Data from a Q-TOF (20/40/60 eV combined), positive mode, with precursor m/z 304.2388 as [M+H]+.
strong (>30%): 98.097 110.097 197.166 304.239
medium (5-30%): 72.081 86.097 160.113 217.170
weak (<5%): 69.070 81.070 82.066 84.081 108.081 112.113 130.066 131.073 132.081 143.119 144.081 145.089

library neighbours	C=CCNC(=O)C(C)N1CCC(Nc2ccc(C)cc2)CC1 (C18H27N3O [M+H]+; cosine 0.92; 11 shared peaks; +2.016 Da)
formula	C18H29N3O
smiles	CCCNC(=O)C(C)N1CCC(Nc2ccc(C)cc2)CC1
